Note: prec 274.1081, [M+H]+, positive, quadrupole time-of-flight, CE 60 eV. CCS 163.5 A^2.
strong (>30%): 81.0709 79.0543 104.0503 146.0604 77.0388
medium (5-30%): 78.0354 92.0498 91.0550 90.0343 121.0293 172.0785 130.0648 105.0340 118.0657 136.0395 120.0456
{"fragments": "146.0604 C9H8NO+; 104.0503 C7H6N+; 92.0498 C6H6N+; 91.0550 C7H7+; 81.0709 C6H9+; 79.0543 C6H7+; 78.0354 C5H4N+; 77.0388 C6H5+", "formula": "C15H15NO4", "rdbe": "9", "groups": "carboxylic acid; imide; benzene ring", "smiles": "O=C(O)c1cccc(N2C(=O)C3CCCCC3C2=O)c1"}
